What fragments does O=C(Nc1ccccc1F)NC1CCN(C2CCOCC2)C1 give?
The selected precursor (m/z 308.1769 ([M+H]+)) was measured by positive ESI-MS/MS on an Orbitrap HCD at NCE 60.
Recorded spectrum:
43.018, 27 [C2H3O+]; 55.054, 33 [C4H7+]; 57.070, 28 [C4H9+]; 67.054, 55 [C5H7+]; 68.049, 7 [C4H6N+]; 70.065, 100 [C4H8N+]; 82.065, 65 [C5H8N+]; 84.080, 24 [C5H10N+]; 85.064, 10 [C5H9O+]; 87.091, 39 [C4H11N2+]; 99.091, 10 [C5H11N2+]; 110.096, 53 [C7H12N+]; 113.071, 9 [C5H9N2O+]; 125.071, 12 [C6H9N2O+]; 154.122, 24 [C9H16NO+]; 171.149, 30 [C9H19N2O+]
